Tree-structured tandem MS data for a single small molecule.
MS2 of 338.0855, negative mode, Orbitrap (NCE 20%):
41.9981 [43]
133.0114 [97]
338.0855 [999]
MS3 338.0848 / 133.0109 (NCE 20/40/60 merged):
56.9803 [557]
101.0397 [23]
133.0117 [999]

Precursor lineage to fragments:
C19H16NO3S-, minus C11H11NO3 gives C8H5S-
Precursor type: [M-H]-. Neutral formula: C19H17NO3S. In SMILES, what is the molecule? CCCOC(=O)c1ccc(NC(=O)c2csc3ccccc23)cc1. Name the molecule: propyl 4-[(1-benzothien-3-ylcarbonyl)amino]benzoate.
